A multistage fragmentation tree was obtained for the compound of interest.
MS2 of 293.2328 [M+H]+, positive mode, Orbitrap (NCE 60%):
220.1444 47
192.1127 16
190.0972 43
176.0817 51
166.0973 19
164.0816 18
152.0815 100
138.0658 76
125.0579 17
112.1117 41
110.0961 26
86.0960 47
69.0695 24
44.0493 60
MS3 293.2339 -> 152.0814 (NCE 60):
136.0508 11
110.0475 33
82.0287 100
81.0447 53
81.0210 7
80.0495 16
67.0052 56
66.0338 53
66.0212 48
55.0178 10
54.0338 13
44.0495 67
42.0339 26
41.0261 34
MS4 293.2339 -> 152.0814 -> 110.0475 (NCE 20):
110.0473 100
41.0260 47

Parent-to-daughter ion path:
C16H29N4O+ -(C9H19N)-> C7H10N3O+ -(C2H4N)-> C5H6N2O+
1. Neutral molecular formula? C16H28N4O
2. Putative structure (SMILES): COc1c(C)ncnc1N1CCC(CN(C)C(C)C)CC1
